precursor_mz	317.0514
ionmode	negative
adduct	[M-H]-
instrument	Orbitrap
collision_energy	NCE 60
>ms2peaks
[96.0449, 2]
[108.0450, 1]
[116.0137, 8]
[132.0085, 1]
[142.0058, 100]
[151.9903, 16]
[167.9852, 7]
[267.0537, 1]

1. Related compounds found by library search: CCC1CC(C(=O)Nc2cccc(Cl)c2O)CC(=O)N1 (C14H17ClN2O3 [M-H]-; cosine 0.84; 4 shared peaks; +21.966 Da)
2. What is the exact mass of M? 318.0583
3. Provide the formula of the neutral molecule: C13H13ClF2N2O3
4. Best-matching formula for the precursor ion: C13H12ClF2N2O3-
5. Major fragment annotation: 167.9852 C7H3ClNO2-; 151.9903 C7H3ClNO-; 116.0137 C7H2NO-
6. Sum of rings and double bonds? 7
7. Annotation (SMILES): O=C1CCCC(C(=O)Nc2ccc(Cl)cc2OC(F)F)N1
